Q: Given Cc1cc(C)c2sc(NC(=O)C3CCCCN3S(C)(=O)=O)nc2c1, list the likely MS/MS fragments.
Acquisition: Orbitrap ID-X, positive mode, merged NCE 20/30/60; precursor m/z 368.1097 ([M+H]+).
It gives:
162.058:1.000|84.080:0.708|368.110:0.452|179.064:0.308
83.073:0.044|56.049:0.022
